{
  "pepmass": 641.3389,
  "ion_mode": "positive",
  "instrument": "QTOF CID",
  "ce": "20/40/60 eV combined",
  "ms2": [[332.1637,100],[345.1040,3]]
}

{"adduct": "[2M+Na]+", "formula": "C17H24FNO3", "fragments": "332.1637 C17H24FNNaO3+", "rdbe": "6"}
